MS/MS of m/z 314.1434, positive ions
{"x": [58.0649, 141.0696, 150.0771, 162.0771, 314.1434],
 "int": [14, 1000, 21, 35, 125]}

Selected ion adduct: [M+H]+. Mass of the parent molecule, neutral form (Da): 313.1361. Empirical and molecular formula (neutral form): C16H19N5S. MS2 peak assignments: 141.0696 C11H9+. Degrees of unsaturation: 10. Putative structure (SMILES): c1ccc2ccccc2c1CNCCCSc1nnnn1C. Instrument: Orbitrap ID-X. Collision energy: NCE 20.
